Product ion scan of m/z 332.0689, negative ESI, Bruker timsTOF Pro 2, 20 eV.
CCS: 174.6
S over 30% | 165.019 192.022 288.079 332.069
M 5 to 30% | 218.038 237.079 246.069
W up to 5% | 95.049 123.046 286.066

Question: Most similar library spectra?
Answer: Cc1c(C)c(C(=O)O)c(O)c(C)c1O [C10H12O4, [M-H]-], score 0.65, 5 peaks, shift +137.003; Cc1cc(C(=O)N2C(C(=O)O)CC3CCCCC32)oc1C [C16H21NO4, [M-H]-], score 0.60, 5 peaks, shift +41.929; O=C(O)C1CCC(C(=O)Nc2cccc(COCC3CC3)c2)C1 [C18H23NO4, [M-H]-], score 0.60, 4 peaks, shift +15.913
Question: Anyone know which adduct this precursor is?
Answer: [M-H]-
Question: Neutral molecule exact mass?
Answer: 333.0768
Question: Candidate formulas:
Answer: C19H7N7 (-0.4 ppm), C17H16ClNO4 (-1.8 ppm), C10H21ClNO7P (+5.3 ppm), C11H16FN5O2S2 (+9.7 ppm); 81 CHNOPSFCl formulas within 10 ppm
Question: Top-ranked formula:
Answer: C17H16ClNO4
Question: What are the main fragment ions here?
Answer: 288.079 C16H15ClNO2-; 246.069 C14H13ClNO-; 218.038 C12H9ClNO-; 192.022 C10H7ClNO-; 165.019 C8H5O4-
Question: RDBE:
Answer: 10
Question: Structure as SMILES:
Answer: Cc1coc(CC(=O)O)c1C(=O)N1CCc2cc(Cl)ccc2C1
